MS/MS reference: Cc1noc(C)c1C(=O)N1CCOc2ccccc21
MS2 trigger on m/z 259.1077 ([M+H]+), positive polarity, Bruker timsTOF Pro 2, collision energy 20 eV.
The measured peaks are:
m/z	RA (%)
82.0285	17
97.0288	3
106.0653	3
124.0401	100
134.0606	38
135.0692	4
136.0747	7
148.0738	3
162.0558	25
163.0550	3
172.0785	3
175.0644	2
176.0715	53
189.1015	3
216.0865	5
217.0955	17
259.1090	98
